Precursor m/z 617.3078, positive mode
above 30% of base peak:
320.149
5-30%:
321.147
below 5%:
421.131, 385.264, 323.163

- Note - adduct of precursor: [2M+Na]+
- Elemental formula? C16H19N5O
- Ion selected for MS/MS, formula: C32H38N10NaO2+
- MS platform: Bruker timsTOF Pro 2
- Which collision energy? stepped 20/40/60 eV
